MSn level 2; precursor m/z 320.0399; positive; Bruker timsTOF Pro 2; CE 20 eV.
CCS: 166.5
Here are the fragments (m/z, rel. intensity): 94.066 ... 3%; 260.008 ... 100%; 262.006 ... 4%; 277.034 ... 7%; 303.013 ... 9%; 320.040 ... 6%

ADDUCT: [M+H]+
NEUTRAL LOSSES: H3N (ammonia) to 303.013; CHNO (isocyanic acid) to 277.034
FORMULA: C14H14BrN3O
GROUPS: urea, benzene ring, pyridine, aryl bromide
SMILES: c1cc(Br)ccc1C(Cc1ccccn1)NC(N)=O
NAME: [1-(4-bromophenyl)-2-(pyridin-2-yl)ethyl]urea
